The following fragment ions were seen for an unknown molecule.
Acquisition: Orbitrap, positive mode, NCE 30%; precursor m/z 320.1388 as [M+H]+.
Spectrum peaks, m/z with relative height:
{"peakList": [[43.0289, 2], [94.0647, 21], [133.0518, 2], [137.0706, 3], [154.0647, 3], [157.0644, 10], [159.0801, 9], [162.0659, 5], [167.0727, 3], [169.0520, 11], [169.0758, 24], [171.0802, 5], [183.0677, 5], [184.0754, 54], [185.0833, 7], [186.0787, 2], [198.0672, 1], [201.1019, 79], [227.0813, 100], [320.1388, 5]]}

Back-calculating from [M+H]+, 320.1388 - 1.0073 yields a neutral mass of 319.1315 Da.
We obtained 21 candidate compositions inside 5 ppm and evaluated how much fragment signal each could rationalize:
C9H15F2N9O2 -0.5 ppm, 100%
C19H17N3O2 -1.7 ppm, 100%
C10H19FN7O2P -2.1 ppm, 100%
Coverage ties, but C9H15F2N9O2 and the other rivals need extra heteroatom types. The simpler C19H17N3O2 is right (-1.7 ppm; RDBE 13).
Assign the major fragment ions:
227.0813 C13H11N2O2+, loss of C6H7N
201.1019 C12H13N2O+, loss of C7H5NO
184.0754 C12H10NO+, loss of C7H8N2O
169.0758 C11H9N2+, loss of C8H9NO2
94.0647 C6H8N+, loss of C13H10N2O2
Rough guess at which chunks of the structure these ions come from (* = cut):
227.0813 *C(=O)NN=Cc1c(OC)ccc2ccccc12
201.1019 *NN=Cc1c(OC)ccc2ccccc12
184.0754 *N=Cc1c(OC)ccc2ccccc12
169.0758 *NN=Cc1c(*)ccc2ccccc12
Final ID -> COc1ccc2ccccc2c1C=NNC(=O)Nc1ccccc1 | C19H17N3O2
